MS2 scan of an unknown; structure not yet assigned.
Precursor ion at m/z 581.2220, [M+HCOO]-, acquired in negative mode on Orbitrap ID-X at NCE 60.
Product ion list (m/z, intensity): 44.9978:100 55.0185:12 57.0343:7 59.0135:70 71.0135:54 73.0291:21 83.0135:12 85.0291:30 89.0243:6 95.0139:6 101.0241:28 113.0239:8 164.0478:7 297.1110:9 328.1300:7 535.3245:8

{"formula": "C27H36O11", "smiles": "COc1ccc(C2Oc3c(OC)cc(CCCO)cc3C2COC2OC(CO)C(O)C(O)C2O)cc1OC"}
